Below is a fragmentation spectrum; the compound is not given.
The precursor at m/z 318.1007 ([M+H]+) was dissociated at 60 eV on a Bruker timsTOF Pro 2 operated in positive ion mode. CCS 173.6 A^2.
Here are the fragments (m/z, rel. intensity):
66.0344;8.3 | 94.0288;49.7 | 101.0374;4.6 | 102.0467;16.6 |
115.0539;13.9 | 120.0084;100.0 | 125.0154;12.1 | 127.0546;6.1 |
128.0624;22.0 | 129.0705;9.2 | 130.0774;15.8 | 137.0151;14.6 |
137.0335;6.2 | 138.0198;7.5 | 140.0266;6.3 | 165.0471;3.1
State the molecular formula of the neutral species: C16H16ClN3O2. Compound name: N2-{[1-(3-chlorophenyl)cyclopropyl]methyl}-1H-pyrrole-2,4-dicarboxamide. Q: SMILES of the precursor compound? NC(=O)c1c[nH]c(C(=O)NCC2(c3cccc(Cl)c3)CC2)c1.
